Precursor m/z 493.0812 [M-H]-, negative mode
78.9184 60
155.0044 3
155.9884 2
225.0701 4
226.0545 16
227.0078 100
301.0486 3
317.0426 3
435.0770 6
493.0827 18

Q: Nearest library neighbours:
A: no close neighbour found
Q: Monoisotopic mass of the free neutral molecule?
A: 494.0875
Q: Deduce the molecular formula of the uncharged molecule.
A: C22H27BrN2O4S
Q: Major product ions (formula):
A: 435.0770 C20H24BrN2O2S-; 227.0078 C10H12BrO-
Q: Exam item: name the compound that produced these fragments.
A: 2-(4-bromo-2-isopropyl-5-methylphenoxy)-N-[4-(1-pyrrolidinylsulfonyl)phenyl]acetamide
Q: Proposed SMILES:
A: Cc1cc(OCC(=O)Nc2ccc(S(=O)(=O)N3CCCC3)cc2)c(C(C)C)cc1Br
Q: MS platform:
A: Orbitrap ID-X
Q: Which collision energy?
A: stepped or merged NCE 20/45/60
